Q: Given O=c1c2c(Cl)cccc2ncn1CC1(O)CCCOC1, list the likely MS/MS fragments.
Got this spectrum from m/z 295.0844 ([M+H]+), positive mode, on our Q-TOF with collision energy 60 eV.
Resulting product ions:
181.0176(100)
154.0062(81)
163.9905(61)
90.0344(44)
126.0114(31)
163.0067(14)
135.9958(14)
164.0032(10)
